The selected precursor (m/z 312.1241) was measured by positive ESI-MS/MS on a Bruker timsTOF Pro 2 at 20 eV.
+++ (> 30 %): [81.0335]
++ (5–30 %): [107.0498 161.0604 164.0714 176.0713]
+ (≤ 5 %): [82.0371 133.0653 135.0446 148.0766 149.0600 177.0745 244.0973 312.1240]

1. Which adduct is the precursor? [M+H]+
2. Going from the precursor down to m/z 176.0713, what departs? C8H8O2
3. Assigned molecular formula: C18H17NO4
4. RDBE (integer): 11
5. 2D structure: O=C(COc1ccccc1)N(Cc1ccco1)Cc1ccco1
6. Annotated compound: N,N-bis[(furan-2-yl)methyl]-2-phenoxyacetamide
